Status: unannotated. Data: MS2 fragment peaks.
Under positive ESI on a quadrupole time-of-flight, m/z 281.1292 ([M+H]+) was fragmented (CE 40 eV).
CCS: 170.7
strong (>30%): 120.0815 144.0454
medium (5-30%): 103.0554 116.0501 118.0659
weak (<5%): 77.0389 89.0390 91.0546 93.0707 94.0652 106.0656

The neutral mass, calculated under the [M+H]+ assumption, is 281.1292 - 1.0073 = 280.1219 Da.
Of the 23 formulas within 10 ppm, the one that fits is C17H16N2O2 (+2.7 ppm, RDBE 11).
Product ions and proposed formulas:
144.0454 C9H6NO+, loss of C8H11NO
120.0815 C8H10N+, loss of C9H7NO2
118.0659 C8H8N+, loss of C9H9NO2
116.0501 C8H6N+, loss of C9H11NO2
103.0554 C8H7+, loss of C9H10N2O2
Spectrum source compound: O=C(Nc1ccc(CCO)cc1)c1c[nH]c2ccccc12, C17H16N2O2.
